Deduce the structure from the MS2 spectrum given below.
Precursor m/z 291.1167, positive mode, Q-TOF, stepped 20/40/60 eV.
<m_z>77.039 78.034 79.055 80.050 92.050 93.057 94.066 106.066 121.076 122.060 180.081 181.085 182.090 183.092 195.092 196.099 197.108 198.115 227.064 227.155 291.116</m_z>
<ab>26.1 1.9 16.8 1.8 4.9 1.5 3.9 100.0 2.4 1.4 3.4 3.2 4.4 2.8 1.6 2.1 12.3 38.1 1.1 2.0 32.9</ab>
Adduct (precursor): [M+H]+
What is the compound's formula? C15H18N2O2S
Anyone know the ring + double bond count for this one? 8
Molecular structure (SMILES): CCS(=O)(=O)c1ccccc1NCc1cncc(C)c1
Name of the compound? 2-(ethanesulfonyl)-N-[(5-methylpyridin-3-yl)methyl]aniline
